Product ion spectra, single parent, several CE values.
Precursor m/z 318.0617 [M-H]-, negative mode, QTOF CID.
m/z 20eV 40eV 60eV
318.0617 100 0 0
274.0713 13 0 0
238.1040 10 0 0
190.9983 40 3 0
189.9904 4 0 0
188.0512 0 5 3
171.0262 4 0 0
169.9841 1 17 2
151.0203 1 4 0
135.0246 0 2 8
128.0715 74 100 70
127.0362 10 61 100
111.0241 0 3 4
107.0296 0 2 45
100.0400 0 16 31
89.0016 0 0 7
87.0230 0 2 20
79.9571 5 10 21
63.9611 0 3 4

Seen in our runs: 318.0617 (C13H14F2NO4S-) tops the low-energy scan, 127.0362 (C7H5F2-) tops the high-energy scan.
1. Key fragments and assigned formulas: 274.0713 C12H14F2NO2S-, 190.9983 C7H5F2O2S-, 169.9841 C7H3FO2S-, 128.0715 C6H10NO2-, 127.0362 C7H5F2-, 107.0296 C7H4F-, 100.0400 C4H6NO2-, 87.0230 C7H3-
2. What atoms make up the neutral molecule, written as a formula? C13H15F2NO4S
3. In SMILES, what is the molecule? O=C(O)CN(C1CCC1)S(=O)(=O)Cc1ccc(F)cc1F
